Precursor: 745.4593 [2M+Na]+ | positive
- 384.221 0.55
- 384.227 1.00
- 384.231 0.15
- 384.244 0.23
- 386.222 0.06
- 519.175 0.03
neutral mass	361.2365
formula	C20H31N3O3
fragments	384.227 C20H31N3NaO3+
instrument	Bruker timsTOF Pro 2
collision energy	20 eV
ccs	267.4
